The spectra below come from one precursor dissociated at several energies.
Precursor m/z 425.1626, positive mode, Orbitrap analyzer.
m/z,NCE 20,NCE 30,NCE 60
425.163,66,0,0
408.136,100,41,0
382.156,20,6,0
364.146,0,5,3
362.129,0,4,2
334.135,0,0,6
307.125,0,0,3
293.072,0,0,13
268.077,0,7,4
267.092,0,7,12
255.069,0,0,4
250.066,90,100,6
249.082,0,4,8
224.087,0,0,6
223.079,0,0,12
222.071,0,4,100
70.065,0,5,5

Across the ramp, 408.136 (C22H19FN3O4+) is the base peak at the low end and 222.071 (C15H9FN+) at the high end.
Question: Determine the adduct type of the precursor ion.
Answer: [M+H]+
Question: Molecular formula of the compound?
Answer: C22H21FN4O4
Question: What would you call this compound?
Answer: EiM08-22274
Question: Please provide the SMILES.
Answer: NC(=O)NCCCC(NC(=O)c1cc(-c2ccc(F)cc2)nc2ccccc12)C(=O)O
